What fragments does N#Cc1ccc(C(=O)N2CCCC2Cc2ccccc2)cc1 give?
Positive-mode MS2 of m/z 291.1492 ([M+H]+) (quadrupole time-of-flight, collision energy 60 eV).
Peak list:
peaks = {65.0393: 2, 75.0233: 9, 76.0185: 3, 91.0547: 35, 102.0343: 100, 115.0544: 6, 117.0709: 3, 130.0293: 26, 130.0409: 10}
CCS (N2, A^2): 170.7
